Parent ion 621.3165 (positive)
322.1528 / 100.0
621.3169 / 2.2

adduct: [2M+Na]+
formula: C17H21N3O2
precursor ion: C34H42N6NaO4+
fragments: 322.1528 C17H21N3NaO2+
instrument: Bruker timsTOF Pro 2
collision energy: 20/40/60 eV combined
ccs: 250.2
